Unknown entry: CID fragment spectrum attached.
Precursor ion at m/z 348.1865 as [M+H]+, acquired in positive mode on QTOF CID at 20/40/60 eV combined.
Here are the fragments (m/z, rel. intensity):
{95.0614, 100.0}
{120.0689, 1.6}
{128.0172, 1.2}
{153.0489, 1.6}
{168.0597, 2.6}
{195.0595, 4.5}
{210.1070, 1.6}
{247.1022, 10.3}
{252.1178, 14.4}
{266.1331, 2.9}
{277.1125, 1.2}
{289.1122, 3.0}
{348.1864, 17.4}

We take [M+H]+, so the intact neutral weighs 348.1865 - 1.0073 = 347.1792 Da.
Formula: C17H25N5OS, +3.6 ppm, RDBE 8 (one of 34 candidates at 10 ppm).
Identify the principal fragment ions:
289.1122 C14H17N4OS+, loss of C3H9N
252.1178 C12H18N3OS+, loss of C5H8N2
247.1022 C12H15N4S+, loss of C5H11NO
195.0595 C9H11N2OS+, loss of C8H15N3
95.0614 C5H7N2+, loss of C12H19N3OS
Correct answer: CC(=O)N(c1nc(CN(Cc2cnn(C)c2)C(C)C)cs1)C1CC1 with formula C17H25N5OS
